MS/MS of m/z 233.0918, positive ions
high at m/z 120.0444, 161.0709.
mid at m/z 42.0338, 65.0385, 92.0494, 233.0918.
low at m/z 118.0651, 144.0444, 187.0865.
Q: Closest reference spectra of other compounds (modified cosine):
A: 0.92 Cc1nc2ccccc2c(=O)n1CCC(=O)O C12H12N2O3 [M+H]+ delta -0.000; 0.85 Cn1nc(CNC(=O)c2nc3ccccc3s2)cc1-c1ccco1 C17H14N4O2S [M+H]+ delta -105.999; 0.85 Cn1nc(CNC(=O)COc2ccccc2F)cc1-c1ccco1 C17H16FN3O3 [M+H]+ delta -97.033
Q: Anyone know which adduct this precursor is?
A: [M+H]+
Q: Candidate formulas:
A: C10H14F2N2S (-0.2 ppm), C12H12N2O3 (-1.2 ppm), C9H16ClF3O (+1.5 ppm), C7H13ClN6O (+2.5 ppm); 7 CHNOPSFCl formulas within 5 ppm
Q: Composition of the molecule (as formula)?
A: C12H12N2O3
Q: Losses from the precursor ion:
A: CH2O2 (formic acid (or H2O + CO)) to 187.0865
Q: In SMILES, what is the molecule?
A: Cc1nc2ccccc2c(=O)n1C(C)C(=O)O
Q: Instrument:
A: Orbitrap ID-X, MSn scans merged into one pseudo-MS2
Q: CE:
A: merged NCE 20/30/40/60
